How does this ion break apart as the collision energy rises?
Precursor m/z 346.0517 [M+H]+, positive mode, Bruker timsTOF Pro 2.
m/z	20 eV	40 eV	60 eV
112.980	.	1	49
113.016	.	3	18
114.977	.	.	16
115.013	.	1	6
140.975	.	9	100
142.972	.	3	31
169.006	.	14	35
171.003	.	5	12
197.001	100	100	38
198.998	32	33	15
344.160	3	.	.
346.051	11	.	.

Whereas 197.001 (C9H6ClO3+) is the most intense fragment under gentle conditions, 140.975 (C6H2ClO2+) prevails under harsh ones.
MolecularFormula:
C14H16ClNO5S
Best-matching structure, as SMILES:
O=C(NCC1CCS(=O)(=O)C1)c1cc(Cl)c2c(c1)OCCO2
Chemical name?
8-chloro-N-[(1,1-dioxo-1lambda6-thiolan-3-yl)methyl]-2,3-dihydro-1,4-benzodioxine-6-carboxamide
